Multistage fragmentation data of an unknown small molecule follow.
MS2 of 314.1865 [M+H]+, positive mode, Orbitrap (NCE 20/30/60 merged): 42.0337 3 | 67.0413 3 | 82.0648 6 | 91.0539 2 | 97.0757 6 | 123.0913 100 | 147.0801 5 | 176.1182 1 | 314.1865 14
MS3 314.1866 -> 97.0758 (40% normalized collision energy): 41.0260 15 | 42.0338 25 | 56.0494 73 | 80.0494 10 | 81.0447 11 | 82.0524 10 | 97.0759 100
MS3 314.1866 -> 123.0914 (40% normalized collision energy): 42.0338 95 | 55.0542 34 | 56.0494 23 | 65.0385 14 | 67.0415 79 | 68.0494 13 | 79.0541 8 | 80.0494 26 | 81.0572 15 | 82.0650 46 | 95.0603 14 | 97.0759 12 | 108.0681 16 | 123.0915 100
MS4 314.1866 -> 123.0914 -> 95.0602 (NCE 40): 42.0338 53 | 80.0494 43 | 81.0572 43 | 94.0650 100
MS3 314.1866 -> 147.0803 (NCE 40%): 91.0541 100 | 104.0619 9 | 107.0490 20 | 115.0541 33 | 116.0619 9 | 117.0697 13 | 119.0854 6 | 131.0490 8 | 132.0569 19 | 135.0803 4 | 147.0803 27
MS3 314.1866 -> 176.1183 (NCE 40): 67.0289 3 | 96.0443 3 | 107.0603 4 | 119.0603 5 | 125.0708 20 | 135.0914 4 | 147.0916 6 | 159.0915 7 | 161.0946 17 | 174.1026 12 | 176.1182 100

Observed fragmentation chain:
C18H24N3O2+ -(C13H15NO2)-> C5H9N2+
C18H24N3O2+ -(C11H13NO2)-> C7H11N2+ -(C2H4)-> C5H7N2+
C18H24N3O2+ -(C8H13N3O)-> C10H11O+
C18H24N3O2+ -(C8H10O2)-> C10H14N3+
- Which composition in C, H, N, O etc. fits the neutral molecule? C18H23N3O2
- 2D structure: COc1ccc2c(c1)C(C(=O)NC(C)c1cn(C)nc1C)CC2
